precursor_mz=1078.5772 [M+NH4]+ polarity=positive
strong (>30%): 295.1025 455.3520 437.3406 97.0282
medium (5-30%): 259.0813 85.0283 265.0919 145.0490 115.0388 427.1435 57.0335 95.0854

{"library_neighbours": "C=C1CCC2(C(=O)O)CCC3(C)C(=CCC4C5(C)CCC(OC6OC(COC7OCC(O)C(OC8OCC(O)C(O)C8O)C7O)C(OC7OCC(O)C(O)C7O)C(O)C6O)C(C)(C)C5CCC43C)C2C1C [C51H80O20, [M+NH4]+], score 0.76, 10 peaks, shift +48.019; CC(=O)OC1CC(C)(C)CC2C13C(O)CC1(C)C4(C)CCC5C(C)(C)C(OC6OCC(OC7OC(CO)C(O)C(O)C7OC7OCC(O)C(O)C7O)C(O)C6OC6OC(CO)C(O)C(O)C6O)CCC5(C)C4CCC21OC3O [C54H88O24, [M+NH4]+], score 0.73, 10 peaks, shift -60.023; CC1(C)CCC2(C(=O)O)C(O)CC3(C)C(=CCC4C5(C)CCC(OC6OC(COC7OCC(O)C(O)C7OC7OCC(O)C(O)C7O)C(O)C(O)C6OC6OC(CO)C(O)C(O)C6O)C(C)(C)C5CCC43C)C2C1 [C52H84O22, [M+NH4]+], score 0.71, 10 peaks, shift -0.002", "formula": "C52H84O22", "fragments": "455.3520 C30H47O3+; 437.3406 C30H45O2+; 295.1025 C11H19O9+; 265.0919 C10H17O8+; 259.0813 C11H15O7+; 145.0490 C6H9O4+; 97.0282 C5H5O2+; 85.0283 C4H5O2+", "class": "Prenol lipids", "np_class": "Terpenoids > Triterpenoids", "smiles": "C1OC23CCC4C5(C)CCC(OC6OCC(OC7OC(CO)C(O)C(O)C7OC7OCC(O)C(O)C7O)C(O)C6OC6OC(CO)C(O)C(O)C6O)C(C)(C)C5CCC4(C)C2(C)CC(O)C12CCC(C)(C=O)CC23", "name": "Ardisiacrispin A", "main_family": "Primulaceae", "instrument": "Orbitrap ID-X, MSn scans merged into one pseudo-MS2", "collision_energy": "NCE 15/20/40/60 merged"}
